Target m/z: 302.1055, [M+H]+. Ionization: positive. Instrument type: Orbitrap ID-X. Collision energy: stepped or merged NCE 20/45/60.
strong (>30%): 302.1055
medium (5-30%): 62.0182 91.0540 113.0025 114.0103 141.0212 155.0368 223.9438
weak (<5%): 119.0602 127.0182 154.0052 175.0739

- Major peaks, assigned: 155.0368 C7H8ClN2+, 154.0052 C7H5ClNO+, 141.0212 C6H6ClN2+, 127.0182 C9H3O+, 114.0103 C5H5ClN+, 113.0025 C8HO+, 91.0540 C7H7+
- Which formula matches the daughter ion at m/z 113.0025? C8HO+
- The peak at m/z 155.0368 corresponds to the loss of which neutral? C9H9NO
- Indicative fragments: 91.0540 = benzyl/tropylium
- what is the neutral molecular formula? C16H16ClN3O
- Any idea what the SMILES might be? O=C1CN(c2ccncc2Cl)CCN1Cc1ccccc1
